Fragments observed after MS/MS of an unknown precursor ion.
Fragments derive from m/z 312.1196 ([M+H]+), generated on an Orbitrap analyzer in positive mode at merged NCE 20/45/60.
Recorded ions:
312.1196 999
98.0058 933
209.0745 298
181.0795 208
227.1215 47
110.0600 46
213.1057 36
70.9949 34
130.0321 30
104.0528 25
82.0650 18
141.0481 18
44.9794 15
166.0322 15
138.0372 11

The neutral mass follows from [M+H]+ as 312.1196 - 1.0073 = 311.1123 Da.
Mass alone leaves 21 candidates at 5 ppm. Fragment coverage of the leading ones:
C13H23ClFNO2S +0.4 ppm, 99%
C14H21N3OS2 -0.9 ppm, 100%
C11H19F2N3O3S +2.6 ppm, 82%
C11H22FN3O2S2 -4.6 ppm, 69%
C14H21N3OS2 was retained as the molecular formula: -0.9 ppm, RDBE 6, best fragment agreement.
Annotated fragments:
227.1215 C11H19N2OS+, loss of C3H3NS
213.1057 C10H17N2OS+, loss of C4H5NS
209.0745 C10H13N2OS+, loss of C4H9NS
181.0795 C9H13N2S+, loss of C5H9NOS
130.0321 C5H8NOS+, loss of C9H14N2S
110.0600 C6H8NO+, loss of C8H14N2S2
98.0058 C4H4NS+, loss of C10H18N2OS
70.9949 C3H3S+, loss of C11H19N3OS
Assigned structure O=C(C1CCCN(Cc2cncs2)C1)N1CCSCC1; molecular formula C14H21N3OS2.
